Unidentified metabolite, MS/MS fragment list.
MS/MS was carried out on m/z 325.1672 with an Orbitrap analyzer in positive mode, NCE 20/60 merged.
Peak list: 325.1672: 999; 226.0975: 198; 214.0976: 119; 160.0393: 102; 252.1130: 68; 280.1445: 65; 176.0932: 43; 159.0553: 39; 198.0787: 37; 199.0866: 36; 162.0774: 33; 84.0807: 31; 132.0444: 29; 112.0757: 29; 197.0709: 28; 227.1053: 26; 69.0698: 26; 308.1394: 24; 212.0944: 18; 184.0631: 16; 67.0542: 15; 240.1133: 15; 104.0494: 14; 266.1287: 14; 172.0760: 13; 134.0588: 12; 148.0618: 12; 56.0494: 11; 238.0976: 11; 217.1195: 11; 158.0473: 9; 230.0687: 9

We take [M+H]+, so the intact neutral weighs 325.1672 - 1.0073 = 324.1599 Da.
Note: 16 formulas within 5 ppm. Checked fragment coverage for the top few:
C15H21FN4O3 +0.5 ppm, 30%
C10H22ClFN8O +3.1 ppm, 73%
C9H22FN8O2P +3.7 ppm, 66%
C18H20N4O2 +4.0 ppm, 90%
Final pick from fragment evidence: C18H20N4O2, at +4.0 ppm, RDBE 11.
With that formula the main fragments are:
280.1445 C17H18N3O+, loss of formamide (or NH3 + CO) (CH3NO)
252.1130 C15H14N3O+, loss of C3H7NO
226.0975 C13H12N3O+, loss of C5H9NO
214.0976 C12H12N3O+, loss of C6H9NO
199.0866 C12H11N2O+, loss of C6H10N2O
198.0787 C12H10N2O+, loss of C6H11N2O
84.0807 C5H10N+, loss of C13H11N3O2; tetrahydropyridinium (piperidine type)
Structural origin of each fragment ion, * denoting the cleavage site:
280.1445 *C1CCN(c2nc(CC)nc3c2oc2ccccc23)CC1
214.0976 *N(*)c1nc(CC)nc2c1oc1ccccc12
199.0866 *c1nc(CC)nc2c1oc1ccccc12
198.0787 *c1nc(CC)nc2c1oc1ccccc12
Candidate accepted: CCc1nc(N2CCC(C(N)=O)CC2)c2oc3ccccc3c2n1, C18H20N4O2.
